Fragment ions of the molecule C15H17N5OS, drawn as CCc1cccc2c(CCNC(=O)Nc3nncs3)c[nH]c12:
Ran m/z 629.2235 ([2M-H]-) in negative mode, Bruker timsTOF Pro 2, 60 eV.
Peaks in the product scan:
99.9982:452[C2H2N3S-] 187.1237:999[C12H15N2-] 255.1251:66
